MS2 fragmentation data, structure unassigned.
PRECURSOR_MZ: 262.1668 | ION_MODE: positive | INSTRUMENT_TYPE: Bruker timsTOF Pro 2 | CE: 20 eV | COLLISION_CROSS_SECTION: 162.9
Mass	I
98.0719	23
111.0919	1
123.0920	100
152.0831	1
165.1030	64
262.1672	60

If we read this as [M+H]+, the neutral should be 262.1668 - 1.0073 = 261.1595 Da.
My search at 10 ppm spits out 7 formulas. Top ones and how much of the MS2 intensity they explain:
C13H19N5O +2.2 ppm, 100%
C10H20FN5O2 -2.2 ppm, 100%
C11H24N3O2P -4.2 ppm, 66%
Result: C13H19N5O (+2.2 ppm, RDBE 7). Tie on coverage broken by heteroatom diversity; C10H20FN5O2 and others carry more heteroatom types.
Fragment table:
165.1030 C9H13N2O+, loss of C4H7N3
123.0920 C7H11N2+, loss of C6H9N3O
98.0719 C4H8N3+, loss of C9H12N2O
Rough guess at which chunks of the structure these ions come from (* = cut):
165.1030 *C(=O)CCc1c(C)nn(C)c1C
123.0920 *Cc1c(C)nn(C)c1C
98.0719 *Nc1cc(C)n[nH]1
Note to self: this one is Cc1cc(NC(=O)CCc2c(C)nn(C)c2C)[nH]n1, C13H19N5O.
